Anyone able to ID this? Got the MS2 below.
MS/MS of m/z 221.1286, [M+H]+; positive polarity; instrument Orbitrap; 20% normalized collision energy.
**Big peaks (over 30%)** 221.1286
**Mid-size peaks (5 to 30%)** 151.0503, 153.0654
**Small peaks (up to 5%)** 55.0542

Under [M+H]+, neutral M equals 221.1286 - 1.0073 = 220.1213 Da.
Candidates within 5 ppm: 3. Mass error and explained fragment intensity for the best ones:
C12H16N2O2 +0.7 ppm, 100%
C9H17FN2O3 -4.5 ppm, 10%
C7H17ClN6 +4.5 ppm, 63%
C12H16N2O2 accounts for m/z 151.0503 as C7H7N2O2+, something the runner-up C7H17ClN6 cannot do.
Fragment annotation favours C12H16N2O2, with a +0.7 ppm error and RDBE of 6.
Going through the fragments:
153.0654 C7H9N2O2+, loss of C5H8
151.0503 C7H7N2O2+, loss of C5H10
These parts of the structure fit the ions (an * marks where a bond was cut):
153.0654 *CN(*)c1cc(C(=O)O)ccn1
151.0503 *CN(*)c1cc(C(=O)O)ccn1
Candidate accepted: CCC1CCCN1c1cc(C(=O)O)ccn1, C12H16N2O2.
